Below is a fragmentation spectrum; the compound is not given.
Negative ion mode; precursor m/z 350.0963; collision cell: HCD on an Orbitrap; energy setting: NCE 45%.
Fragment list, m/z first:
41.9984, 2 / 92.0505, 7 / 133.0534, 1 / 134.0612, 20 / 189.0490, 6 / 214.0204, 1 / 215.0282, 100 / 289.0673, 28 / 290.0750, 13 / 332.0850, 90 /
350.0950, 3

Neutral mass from [M-H]-: 350.0963 + 1.0073 = 351.1036 Da.
Taking C19H17N3O2S from the 44 candidates at 5 ppm (-1.6 ppm error, RDBE 13).
Annotated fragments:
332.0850 C19H14N3OS-, loss of water (H2O)
290.0750 C17H12N3S-, loss of C2H4O2
215.0282 C11H7N2OS-, loss of C8H9NO
189.0490 C10H9N2S-, loss of C9H7NO2
134.0612 C8H8NO-, loss of C11H8N2OS
92.0505 C6H6N-, loss of C13H10N2O2S
Bond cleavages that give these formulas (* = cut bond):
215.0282 *C(=O)Nc1cc(-c2cccs2)ccc1N
189.0490 *Nc1cc(-c2cccs2)ccc1N
134.0612 *c1ccc(NC(C)=O)cc1
Answer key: 4-(Acetylamino)-N-[2-amino-5-(2-thienyl)phenyl]benzamide (C19H17N3O2S); SMILES CC(=O)Nc1ccc(C(=O)Nc2cc(-c3cccs3)ccc2N)cc1
Which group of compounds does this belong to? Anilides
